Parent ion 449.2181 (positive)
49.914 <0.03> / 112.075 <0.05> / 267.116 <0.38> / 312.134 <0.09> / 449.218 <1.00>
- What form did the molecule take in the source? [M+H]+
- Which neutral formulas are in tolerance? C25H28N4O4 (-0.5 ppm), C22H32ClF3N2O2 (+0.9 ppm), C18H33F4N2O4P (-1.3 ppm), C25H31ClF2N2O (+3.4 ppm), C19H33ClN4O6 (+4.4 ppm); 82 CHNOPSFCl formulas within 5 ppm
- What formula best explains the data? C25H28N4O4
- Predicted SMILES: COc1ccc(-n2nc(N3CCCC(C(=O)NCc4cccc(OC)c4)C3)ccc2=O)cc1
- Best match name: 1-[1-(4-METHOXYPHENYL)-6-OXO-1,6-DIHYDROPYRIDAZIN-3-YL]-N-[(3-METHOXYPHENYL)METHYL]PIPERIDINE-3-CARBOXAMIDE
- Which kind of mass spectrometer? Orbitrap ID-X
- Collision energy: NCE 20%
